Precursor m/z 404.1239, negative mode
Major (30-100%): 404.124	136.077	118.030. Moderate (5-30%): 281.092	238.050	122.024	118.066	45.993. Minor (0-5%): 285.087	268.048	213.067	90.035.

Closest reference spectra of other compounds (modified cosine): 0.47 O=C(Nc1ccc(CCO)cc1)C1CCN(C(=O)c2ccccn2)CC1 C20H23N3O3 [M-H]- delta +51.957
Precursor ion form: [M-H]-
Give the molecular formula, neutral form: C22H19N3O5
Class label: Benzene and substituted derivatives / Anilides
Notes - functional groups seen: amide, alcohol, nitro, benzene ring
Enter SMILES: O=C(Nc1ccccc1C(=O)Nc1ccc(CCO)cc1)c1ccc([N+](=O)[O-])cc1
Instrument: Orbitrap ID-X, MSn scans merged into one pseudo-MS2
Energy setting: stepped or merged NCE 20/40/45/60
